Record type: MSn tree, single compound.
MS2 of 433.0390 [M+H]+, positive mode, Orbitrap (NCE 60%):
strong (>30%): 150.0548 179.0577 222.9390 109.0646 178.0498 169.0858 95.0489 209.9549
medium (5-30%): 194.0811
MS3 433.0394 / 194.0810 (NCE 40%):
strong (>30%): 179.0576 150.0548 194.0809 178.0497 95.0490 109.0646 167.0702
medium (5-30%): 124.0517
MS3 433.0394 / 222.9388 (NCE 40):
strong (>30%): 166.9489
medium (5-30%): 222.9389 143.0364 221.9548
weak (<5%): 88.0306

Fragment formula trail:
C19H18BrN2O5+, minus C9H6BrNO2 gives C10H12NO3+
C19H18BrN2O5+, minus C10H14N2O3 gives C9H4BrO2+
What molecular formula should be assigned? C19H17BrN2O5
Propose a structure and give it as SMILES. COc1cc(OC)c(C=NNC(=O)c2cc3cc(Br)ccc3o2)c(OC)c1
